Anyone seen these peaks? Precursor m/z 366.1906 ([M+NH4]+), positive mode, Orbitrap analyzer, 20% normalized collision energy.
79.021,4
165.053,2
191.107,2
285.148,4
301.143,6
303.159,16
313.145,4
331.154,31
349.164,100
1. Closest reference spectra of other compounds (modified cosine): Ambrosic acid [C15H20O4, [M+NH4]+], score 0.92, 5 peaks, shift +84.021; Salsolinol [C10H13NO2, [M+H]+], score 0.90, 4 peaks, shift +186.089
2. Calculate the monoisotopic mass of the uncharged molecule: 348.1573
3. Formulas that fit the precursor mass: C19H24O6 (-1.5 ppm), C10H26FN4O6P (-1.8 ppm), C8H17F5N10 (+2.9 ppm), C14H27F3O4S (-4.1 ppm); 31 CHNOPSFCl formulas within 5 ppm
4. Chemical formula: C19H24O6
5. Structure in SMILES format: CC1=CC(=O)C(O)C2(C)C1CC(=O)C1(C)C3C(=O)OC(C3C)C(O)C12
6. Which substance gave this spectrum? Eurycomalactone
7. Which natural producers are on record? Eurycoma longifolia
